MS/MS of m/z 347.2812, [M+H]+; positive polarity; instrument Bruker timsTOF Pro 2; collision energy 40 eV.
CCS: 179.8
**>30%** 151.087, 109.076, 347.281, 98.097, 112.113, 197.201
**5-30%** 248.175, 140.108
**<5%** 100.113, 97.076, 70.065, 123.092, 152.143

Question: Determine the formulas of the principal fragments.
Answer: 248.175 C14H22N3O+, 197.201 C12H25N2+, 151.087 C8H11N2O+, 140.108 C8H14NO+, 112.113 C7H14N+, 109.076 C6H9N2+, 100.113 C6H14N+, 98.097 C6H12N+
Question: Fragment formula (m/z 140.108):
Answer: C8H14NO+
Question: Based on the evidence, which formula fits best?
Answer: C20H34N4O
Question: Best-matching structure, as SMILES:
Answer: Cc1n[nH]c(C)c1CCC(=O)N1CCCC(CN2CCC(C)CC2)C1
Question: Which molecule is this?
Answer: 3-(3,5-dimethyl-1H-pyrazol-4-yl)-1-{3-[(4-methylpiperidin-1-yl)methyl]piperidin-1-yl}propan-1-one
